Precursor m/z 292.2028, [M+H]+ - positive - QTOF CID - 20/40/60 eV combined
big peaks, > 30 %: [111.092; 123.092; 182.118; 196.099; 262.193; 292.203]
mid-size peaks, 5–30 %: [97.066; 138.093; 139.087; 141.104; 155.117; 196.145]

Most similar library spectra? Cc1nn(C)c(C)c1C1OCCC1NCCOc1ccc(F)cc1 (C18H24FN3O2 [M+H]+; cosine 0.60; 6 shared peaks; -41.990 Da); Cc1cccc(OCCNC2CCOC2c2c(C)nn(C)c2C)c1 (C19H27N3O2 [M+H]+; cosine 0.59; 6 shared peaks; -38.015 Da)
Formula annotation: C16H25N3O2
Note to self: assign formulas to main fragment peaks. 262.193 C15H24N3O+; 196.145 C10H18N3O+; 182.118 C10H16NO2+; 155.117 C8H15N2O+; 138.093 C8H12NO+; 123.092 C7H11N2+; 111.092 C6H11N2+; 97.066 C6H9O+
Candidate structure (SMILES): Cc1nn(C)c(C)c1C1OCCC1NCC1=CCCOC1
Name: (2R,3S)-N-[(5,6-dihydro-2H-pyran-3-yl)methyl]-2-(1,3,5-trimethyl-1H-pyrazol-4-yl)oxolan-3-amine
